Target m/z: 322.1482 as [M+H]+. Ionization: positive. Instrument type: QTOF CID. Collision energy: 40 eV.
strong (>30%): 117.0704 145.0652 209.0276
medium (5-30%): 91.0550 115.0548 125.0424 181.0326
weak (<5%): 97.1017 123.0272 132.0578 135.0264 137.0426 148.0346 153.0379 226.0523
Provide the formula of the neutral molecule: C17H23NO3S
Output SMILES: N(CC1(CC)CCC1)C(=O)C1Cc2cc(C)ccc2S1(=O)=O
